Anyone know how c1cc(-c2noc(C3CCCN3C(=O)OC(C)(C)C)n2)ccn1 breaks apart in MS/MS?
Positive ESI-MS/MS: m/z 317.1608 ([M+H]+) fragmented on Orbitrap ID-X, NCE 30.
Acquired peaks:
70.065|3 [C4H8N+], 105.045|4 [C6H5N2+], 113.071|2, 148.050|12 [C7H6N3O+], 217.109|24 [C11H13N4O+], 261.098|100 [C12H13N4O3+], 317.161|6 [C16H21N4O3+]
